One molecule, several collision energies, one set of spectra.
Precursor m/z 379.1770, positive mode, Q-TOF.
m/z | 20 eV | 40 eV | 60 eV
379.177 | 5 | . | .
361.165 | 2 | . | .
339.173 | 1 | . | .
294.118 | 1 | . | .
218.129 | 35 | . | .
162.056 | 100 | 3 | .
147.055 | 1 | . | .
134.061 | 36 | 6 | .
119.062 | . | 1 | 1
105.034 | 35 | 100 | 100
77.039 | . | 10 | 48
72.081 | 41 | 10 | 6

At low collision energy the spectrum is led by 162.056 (C9H8NO2+); at high energy, 105.034 (C7H5O+) takes over.
Q: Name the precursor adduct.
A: [M+H]+
Q: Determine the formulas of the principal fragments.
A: 218.129 C12H16N3O+, 162.056 C9H8NO2+, 134.061 C8H8NO+, 105.034 C7H5O+, 77.039 C6H5+, 72.081 C4H10N+
Q: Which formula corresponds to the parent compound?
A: C21H22N4O3
Q: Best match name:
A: N-[2-methyl-1-(3-phenyl-1,2,4-oxadiazol-5-yl)propyl]-2-(phenylformamido)acetamide
Q: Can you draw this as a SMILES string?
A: CC(C)C(NC(=O)CNC(=O)c1ccccc1)c1nc(-c2ccccc2)no1
